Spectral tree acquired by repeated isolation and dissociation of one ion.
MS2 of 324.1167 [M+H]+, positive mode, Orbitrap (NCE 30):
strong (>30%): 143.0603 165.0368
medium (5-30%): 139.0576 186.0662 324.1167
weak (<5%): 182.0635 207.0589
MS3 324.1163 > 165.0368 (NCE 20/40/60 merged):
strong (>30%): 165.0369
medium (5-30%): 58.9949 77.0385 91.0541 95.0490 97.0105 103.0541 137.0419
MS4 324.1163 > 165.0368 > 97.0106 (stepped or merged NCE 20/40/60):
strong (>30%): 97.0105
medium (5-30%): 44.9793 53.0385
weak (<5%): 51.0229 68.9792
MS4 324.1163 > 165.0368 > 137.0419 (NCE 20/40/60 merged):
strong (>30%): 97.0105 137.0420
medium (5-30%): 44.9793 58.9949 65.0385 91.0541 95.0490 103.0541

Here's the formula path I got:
C18H18N3OS+ -(C9H9N3)-> C9H9OS+ -(C4H4O)-> C5H5S+
C18H18N3OS+ -(C9H9N3)-> C9H9OS+ -(CO)-> C8H9S+
- Determine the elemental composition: C18H17N3OS
- Canonical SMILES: O=C(NN=Cc1c[nH]c2ccccc12)c1csc2c1CCCC2
- Identity: N'-(1H-indol-3-ylmethylene)-4,5,6,7-tetrahydro-1-benzothiophene-3-carbohydrazide
